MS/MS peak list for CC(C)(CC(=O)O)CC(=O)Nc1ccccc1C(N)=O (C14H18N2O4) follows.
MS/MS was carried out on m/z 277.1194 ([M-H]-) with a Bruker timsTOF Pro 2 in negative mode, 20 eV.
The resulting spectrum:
peak_mz = { 277.1189, 259.1087, 241.0971, 215.1186, 159.0561, 141.0554, 135.0565, 117.0461 };
rel_int = { 38, 100, 6, 54, 13, 9, 50, 14 };
ion = ["C14H17N2O4-", "C14H15N2O3-", "C14H13N2O2-", "C13H15N2O-", "C9H7N2O-", "C7H9O3-", "C7H7N2O-", "C7H5N2-"]
